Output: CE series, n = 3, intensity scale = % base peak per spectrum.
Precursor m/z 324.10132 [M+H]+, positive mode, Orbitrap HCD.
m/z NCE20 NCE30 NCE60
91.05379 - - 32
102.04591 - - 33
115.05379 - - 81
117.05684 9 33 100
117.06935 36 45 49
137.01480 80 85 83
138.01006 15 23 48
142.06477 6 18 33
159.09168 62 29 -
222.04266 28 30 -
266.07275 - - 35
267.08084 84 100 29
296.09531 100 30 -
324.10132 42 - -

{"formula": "C17H14ClN5", "smiles": "Cc1ccc(C2C=C(c3ccc(Cl)cc3)Nc3nnnn32)cc1"}
